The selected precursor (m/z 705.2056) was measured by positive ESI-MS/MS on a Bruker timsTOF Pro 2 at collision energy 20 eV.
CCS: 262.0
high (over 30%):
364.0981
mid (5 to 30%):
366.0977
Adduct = [2M+Na]+
Formula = C19H19NO3S
Precursor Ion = C38H38N2NaO6S2+
